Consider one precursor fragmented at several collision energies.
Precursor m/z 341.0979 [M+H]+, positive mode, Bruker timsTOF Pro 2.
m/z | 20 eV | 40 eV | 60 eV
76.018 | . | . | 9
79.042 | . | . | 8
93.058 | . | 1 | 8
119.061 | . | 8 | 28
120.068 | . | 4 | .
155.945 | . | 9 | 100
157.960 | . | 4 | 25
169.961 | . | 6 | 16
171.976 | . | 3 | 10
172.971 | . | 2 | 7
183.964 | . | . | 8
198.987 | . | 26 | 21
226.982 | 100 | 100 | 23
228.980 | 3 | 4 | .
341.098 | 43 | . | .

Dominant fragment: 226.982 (C8H8BrN2O+) at low energy, 155.945 (C5H3BrN+) at high energy.
Q: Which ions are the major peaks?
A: 226.982 C8H8BrN2O+, 198.987 C7H8BrN2+, 169.961 C6H5BrN+, 157.960 C5H5BrN+, 155.945 C5H3BrN+, 119.061 C7H7N2+
Q: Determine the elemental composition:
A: C14H21BrN4O
Q: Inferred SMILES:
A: C1C(C)NC(C)CN1C(=O)c1cc(Br)cnc1N(C)C
